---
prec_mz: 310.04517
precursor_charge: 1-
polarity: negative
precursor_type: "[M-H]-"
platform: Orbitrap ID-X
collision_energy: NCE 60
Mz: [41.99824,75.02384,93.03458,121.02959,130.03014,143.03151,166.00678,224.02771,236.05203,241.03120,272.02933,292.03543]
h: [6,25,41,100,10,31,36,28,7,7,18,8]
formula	C15H12ClF2NO2
smiles	c1(NC(=O)c2ccc(OC(F)F)cc2)cc(Cl)ccc1C
